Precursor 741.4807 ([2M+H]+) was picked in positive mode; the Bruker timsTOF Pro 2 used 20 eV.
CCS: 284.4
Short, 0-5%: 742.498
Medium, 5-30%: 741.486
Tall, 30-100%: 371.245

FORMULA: C21H30N4O2
FRAGMENTS: 371.245 C21H31N4O2+
